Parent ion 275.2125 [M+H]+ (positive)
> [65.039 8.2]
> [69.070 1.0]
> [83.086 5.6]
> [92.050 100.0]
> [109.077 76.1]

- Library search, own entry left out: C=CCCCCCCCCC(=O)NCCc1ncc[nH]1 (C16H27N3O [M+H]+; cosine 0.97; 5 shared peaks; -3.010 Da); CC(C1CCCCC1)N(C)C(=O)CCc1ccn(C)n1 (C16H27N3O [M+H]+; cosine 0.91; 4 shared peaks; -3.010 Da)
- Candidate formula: C17H26N2O
- Exercise: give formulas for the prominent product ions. 109.077 C6H9N2+, 92.050 C6H6N+, 83.086 C6H11+, 65.039 C5H5+
- Enter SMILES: CC(C)(C)C1CCC(C(=O)Nc2ncccc2C)CC1
- MS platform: Bruker timsTOF Pro 2
- Energy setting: 60 eV
- Collision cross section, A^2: 173.6
